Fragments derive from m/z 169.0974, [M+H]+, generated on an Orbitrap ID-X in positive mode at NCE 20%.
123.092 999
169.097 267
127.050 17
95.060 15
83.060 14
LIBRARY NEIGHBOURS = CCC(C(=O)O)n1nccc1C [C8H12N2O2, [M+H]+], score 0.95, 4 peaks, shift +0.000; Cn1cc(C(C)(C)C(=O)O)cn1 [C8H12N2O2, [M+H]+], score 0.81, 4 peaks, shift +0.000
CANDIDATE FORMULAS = C8H12N2O2 (+1.5 ppm)
FORMULA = C8H12N2O2
FRAGMENTS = 123.092 C7H11N2+
RDBE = 4
SMILES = CCC(C(=O)O)n1ccc(C)n1
